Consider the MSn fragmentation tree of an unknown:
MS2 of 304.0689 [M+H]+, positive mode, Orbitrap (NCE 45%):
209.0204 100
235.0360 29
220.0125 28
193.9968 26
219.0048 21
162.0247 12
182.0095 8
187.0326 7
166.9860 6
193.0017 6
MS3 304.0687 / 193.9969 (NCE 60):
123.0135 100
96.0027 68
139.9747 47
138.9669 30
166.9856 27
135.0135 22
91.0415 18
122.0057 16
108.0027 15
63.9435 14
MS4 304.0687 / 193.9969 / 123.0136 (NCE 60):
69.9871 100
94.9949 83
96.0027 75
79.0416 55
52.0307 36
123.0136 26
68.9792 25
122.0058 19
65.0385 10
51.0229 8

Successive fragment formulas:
C13H14N5S2+, minus C5H8N3 gives C8H6N2S2+
Formula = C13H13N5S2
Smiles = CSc1cccc2sc(N3CC(n4nccn4)C3)nc12
Name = 4-(methylsulfanyl)-2-[3-(2H-1,2,3-triazol-2-yl)azetidin-1-yl]-1,3-benzothiazole
